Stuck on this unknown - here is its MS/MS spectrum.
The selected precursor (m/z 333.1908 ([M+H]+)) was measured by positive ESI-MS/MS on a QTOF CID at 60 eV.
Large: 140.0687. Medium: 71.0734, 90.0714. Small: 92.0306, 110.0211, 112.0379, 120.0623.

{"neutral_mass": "332.1824", "fragments": "140.0687 C5H9F3N+; 120.0623 C5H8F2N+; 71.0734 C4H9N+", "formula": "C15H23F3N4O", "rdbe": "5", "smiles": "Cc1n[nH]cc1C1CCN(C(=O)C(C)N(C)CC(F)(F)F)CC1"}
